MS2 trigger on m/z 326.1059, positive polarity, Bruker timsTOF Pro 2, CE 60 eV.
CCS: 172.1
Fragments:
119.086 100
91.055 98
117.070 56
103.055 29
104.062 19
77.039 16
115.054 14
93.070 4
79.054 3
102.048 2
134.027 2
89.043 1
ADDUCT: [M+H]+
FORMULA: C15H19NO5S
GROUPS: carboxylic acid, amide, sulfone, benzene ring
SMILES: CCc1ccccc1CC(=O)N1CCS(=O)(=O)CC1C(=O)O
